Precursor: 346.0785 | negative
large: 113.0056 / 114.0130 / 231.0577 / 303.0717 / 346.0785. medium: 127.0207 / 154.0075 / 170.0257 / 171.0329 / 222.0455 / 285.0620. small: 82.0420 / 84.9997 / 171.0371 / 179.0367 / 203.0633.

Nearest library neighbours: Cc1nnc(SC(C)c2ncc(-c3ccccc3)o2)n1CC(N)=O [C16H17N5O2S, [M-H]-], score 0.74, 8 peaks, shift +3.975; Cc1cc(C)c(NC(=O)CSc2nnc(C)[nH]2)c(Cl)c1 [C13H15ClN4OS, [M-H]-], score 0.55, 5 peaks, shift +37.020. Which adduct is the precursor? [M-H]-. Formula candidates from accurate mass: C23H10FN3 (-0.3 ppm), C16H20Cl2FNO2 (+0.8 ppm), C15H14FN5O2S (+1.6 ppm); 85 CHNOPSFCl formulas within 10 ppm. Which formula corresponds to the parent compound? C15H14FN5O2S. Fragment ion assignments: 303.0717 C14H12FN4OS-; 285.0620 C14H10FN4S-; 222.0455 C8H8N5OS-; 154.0075 C5H4N3OS-; 114.0130 C3H4N3S-. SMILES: Cc1nnc(SCc2ncc(-c3cccc(F)c3)o2)n1CC(N)=O. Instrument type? Bruker timsTOF Pro 2. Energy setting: stepped 20/40/60 eV. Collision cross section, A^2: 185.1.
